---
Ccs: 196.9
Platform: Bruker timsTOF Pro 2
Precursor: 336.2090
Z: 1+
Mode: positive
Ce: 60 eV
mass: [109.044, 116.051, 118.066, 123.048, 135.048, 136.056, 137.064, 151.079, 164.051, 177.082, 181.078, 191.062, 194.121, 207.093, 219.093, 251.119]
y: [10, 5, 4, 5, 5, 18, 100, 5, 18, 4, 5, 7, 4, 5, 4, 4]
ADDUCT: [M+H]+
NEUTRAL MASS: 335.2009
FORMULA: C18H26FN3O2
PRECURSOR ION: C18H27FN3O2+
FRAGMENTS: 191.062 C10H8FN2O+, 164.051 C9H7FNO+, 137.064 C8H8FN+, 136.056 C8H7FN+, 109.044 C7H6F+
GROUPS: amide; methoxy; tertiary amine; aniline nitrogen; benzene ring; piperazine; aryl fluoride
SMILES: N(C(=O)c1ccc(N2CCN(C)CC2)c(F)c1)C1(COC)CCC1
NAME: 3-fluoro-N-[1-(methoxymethyl)cyclobutyl]-4-(4-methylpiperazin-1-yl)benzamide
